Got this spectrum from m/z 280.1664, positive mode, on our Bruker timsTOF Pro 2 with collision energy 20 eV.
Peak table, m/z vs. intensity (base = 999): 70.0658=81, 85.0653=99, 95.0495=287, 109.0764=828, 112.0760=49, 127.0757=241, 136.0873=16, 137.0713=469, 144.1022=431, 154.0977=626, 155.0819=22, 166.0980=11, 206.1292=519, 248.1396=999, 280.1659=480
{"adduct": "[M+H]+", "formula": "C14H21N3O3", "smiles": "COC(=O)CC1(NC(=O)Cc2c(C)n[nH]c2C)CCC1"}
